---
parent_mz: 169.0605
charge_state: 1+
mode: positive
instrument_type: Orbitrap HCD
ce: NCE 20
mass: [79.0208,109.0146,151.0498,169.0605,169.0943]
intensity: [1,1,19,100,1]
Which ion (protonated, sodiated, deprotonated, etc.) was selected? [M+H]+. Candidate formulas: C5H10F2N2S (-0.3 ppm), C7H8N2O3 (-1.6 ppm). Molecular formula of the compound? C7H8N2O3. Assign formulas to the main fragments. 151.0498 C7H7N2O2+. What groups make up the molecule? carboxylic acid, pyrazole. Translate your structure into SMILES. O=C(O)c1cc2n(n1)CCCO2.
